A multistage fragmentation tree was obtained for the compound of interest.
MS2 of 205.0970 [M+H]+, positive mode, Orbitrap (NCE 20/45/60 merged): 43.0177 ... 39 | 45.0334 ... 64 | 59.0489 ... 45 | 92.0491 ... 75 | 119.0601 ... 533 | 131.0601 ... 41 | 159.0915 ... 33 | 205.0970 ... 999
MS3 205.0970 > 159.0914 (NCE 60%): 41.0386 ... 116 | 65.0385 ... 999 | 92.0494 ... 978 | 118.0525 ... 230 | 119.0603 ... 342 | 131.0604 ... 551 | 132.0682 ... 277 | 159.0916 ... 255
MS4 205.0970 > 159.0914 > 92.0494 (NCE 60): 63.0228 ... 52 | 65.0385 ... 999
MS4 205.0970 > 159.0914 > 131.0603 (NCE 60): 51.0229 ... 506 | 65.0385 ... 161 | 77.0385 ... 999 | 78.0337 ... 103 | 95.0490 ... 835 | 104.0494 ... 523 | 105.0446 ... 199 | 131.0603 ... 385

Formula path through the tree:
C11H13N2O2+ -(CH2O2)-> C10H11N2+ -(C2H4)-> C8H7N2+
Question: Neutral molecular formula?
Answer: C11H12N2O2
Question: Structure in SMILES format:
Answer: CC(Cn1cnc2ccccc21)C(=O)O
